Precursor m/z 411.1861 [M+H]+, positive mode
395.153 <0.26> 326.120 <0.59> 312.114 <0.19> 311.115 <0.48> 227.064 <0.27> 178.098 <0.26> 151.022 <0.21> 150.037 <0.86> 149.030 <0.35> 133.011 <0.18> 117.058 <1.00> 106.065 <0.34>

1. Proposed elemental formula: C22H26N4O2S
2. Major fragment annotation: 395.153 C21H23N4O2S+, 227.064 C13H11N2S+
3. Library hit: N-{4-[2-(5,6-diethyl-3-oxo-2,3-dihydropyridazin-4-yl)-1,3-thiazol-4-yl]phenyl}-2,2-dimethylpropanamide
4. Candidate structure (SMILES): CCc1n[nH]c(=O)c(-c2nc(-c3ccc(NC(=O)C(C)(C)C)cc3)cs2)c1CC
5. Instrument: Bruker timsTOF Pro 2
6. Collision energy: 60 eV
7. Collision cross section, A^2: 211.8
